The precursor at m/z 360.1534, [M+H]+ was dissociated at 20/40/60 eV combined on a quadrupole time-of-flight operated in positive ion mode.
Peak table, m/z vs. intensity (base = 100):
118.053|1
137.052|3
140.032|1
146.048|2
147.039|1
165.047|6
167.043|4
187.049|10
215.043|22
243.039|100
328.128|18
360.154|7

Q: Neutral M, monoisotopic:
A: 359.1457
Q: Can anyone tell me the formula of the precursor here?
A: C16H21F3N3O3+
Q: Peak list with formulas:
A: 328.128 C15H17F3N3O2+, 243.039 C10H6F3N2O2+, 215.043 C9H6F3N2O+, 187.049 C8H6F3N2+
Q: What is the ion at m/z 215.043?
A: C9H6F3N2O+
Q: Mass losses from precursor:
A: CH4O (methanol) to 328.128
Q: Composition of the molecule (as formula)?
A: C16H20F3N3O3
Q: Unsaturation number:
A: 7
Q: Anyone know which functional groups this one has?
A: amide, methoxy, benzene ring, imidazole, trifluoromethyl
Q: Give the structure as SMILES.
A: c1(=O)[nH]c2cc(C(=O)N(CC)CC(C)OC)ccc2n1CC(F)(F)F
